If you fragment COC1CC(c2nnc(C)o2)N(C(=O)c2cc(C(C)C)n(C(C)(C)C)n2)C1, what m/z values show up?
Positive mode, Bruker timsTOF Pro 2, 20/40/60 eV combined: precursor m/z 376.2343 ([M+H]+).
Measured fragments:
(137.0716 100.0)
(320.1723 47.3)
(236.1398 26.2)
(100.0761 6.6)
(376.2346 4.8)
(122.0479 2.8)
CCS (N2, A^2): 192.4
